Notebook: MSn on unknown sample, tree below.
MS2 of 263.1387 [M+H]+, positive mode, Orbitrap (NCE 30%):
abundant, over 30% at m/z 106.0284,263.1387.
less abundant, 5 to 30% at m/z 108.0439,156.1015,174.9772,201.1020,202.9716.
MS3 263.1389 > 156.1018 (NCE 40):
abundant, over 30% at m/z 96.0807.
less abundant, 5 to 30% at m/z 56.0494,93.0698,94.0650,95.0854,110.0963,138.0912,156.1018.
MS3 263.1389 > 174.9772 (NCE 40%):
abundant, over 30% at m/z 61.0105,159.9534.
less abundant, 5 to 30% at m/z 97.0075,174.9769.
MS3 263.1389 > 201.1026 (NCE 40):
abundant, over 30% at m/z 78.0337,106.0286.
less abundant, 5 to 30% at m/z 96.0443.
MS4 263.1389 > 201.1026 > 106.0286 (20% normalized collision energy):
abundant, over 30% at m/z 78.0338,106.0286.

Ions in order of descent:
C14H19N2O3+ -(C6H5NO)-> C8H14NO2+
C14H19N2O3+ -(C2H6O2)-> C12H13N2O+ -(C6H9N)-> C6H4NO+
FORMULA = C14H18N2O3
SMILES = O=C(O)CCC1CCCN(C(=O)c2cccnc2)C1
